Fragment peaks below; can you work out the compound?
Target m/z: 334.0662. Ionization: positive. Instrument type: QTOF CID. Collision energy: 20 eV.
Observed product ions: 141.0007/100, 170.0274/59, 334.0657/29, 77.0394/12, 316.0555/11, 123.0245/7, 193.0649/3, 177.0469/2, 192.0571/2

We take [M+H]+, so the intact neutral weighs 334.0662 - 1.0073 = 333.0589 Da.
Within 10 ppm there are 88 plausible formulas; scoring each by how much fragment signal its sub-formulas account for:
C13H6F3N7O +1.0 ppm, 100%
C15H12FN3O3S +1.8 ppm, 100%
C10H7F4N7O2 -2.4 ppm, 100%
C15H15N3O2S2 -4.9 ppm, 100%
Both C15H12FN3O3S and C13H6F3N7O annotate the same product ions, yet the formula is C15H12FN3O3S (+1.8 ppm, RDBE 11).
Going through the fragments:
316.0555 C15H11FN3O2S+, loss of water (H2O)
170.0274 C7H8NO2S+, loss of C8H5FN2O
141.0007 C6H5O2S+, loss of C9H8FN3O
Portions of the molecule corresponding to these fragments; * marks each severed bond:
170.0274 *CNS(=O)(=O)c1ccccc1
141.0007 *S(=O)(=O)c1ccccc1
Match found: C15H12FN3O3S / O=S(=O)(NCc1noc(-c2cccc(F)c2)n1)c1ccccc1
